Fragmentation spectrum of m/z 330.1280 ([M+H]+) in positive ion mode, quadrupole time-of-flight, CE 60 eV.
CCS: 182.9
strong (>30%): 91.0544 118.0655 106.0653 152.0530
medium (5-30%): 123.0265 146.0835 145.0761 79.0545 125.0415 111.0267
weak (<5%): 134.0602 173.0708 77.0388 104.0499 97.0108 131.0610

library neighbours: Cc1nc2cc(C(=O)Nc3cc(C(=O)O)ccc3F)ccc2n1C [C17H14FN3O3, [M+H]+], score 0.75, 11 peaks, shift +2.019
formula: C17H19N3O2S
diagnostic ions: 91.0544 = benzyl/tropylium
smiles: NC(=O)C(NC(=O)CN1CCc2sccc2C1)c1ccccc1
